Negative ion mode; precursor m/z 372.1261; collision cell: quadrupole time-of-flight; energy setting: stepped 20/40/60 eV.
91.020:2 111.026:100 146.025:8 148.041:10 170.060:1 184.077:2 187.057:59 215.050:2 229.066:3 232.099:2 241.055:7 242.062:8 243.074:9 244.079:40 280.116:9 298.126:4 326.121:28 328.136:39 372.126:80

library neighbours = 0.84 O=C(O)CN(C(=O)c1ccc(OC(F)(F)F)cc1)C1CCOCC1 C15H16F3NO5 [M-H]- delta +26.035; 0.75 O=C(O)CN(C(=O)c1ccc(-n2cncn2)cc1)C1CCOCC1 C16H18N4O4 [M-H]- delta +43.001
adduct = [M-H]-
neutral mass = 373.1326
formula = C20H20FNO5
groups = carboxylic acid, amide, benzene ring, aryl fluoride
smiles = O=C(O)CN(C(=O)c1ccc(Oc2cccc(F)c2)cc1)C1CCOCC1
